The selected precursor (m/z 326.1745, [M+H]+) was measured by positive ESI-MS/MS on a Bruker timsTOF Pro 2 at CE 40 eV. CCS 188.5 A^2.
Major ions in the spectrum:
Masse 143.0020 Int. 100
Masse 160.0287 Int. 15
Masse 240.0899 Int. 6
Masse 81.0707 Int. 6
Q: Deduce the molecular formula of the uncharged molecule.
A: C15H24ClN5O
Q: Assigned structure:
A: N1CCN(C2CCC(NC(=O)c3nn(C)cc3Cl)CC2)CC1
